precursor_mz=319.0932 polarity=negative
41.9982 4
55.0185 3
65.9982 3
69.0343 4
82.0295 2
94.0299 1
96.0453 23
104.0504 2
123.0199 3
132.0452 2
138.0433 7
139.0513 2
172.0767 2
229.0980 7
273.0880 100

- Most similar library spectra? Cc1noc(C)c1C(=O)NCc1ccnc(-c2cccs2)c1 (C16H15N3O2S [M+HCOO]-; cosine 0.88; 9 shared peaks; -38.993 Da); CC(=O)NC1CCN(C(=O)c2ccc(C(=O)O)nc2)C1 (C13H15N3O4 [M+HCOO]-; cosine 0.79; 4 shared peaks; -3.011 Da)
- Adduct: [M+HCOO]-
- How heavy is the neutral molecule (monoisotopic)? 274.0954
- Provide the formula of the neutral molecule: C14H14N2O4
- Interpreted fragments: 273.0880 C14H13N2O4-, 229.0980 C13H13N2O2-, 96.0453 C5H6NO-
- Note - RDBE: 9
- Inferred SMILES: Cc1noc(C)c1C(=O)NCc1cccc(C(=O)O)c1
- MS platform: Orbitrap ID-X, MSn scans merged into one pseudo-MS2
- Which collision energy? stepped or merged NCE 20/30/40/60
